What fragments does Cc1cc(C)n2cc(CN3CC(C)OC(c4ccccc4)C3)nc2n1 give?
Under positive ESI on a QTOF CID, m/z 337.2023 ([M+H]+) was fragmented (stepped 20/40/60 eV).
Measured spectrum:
mz,intensity
160.087,100
337.203,56
134.072,22
107.061,10
148.087,5
217.145,4
262.134,2
CCS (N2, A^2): 190.0
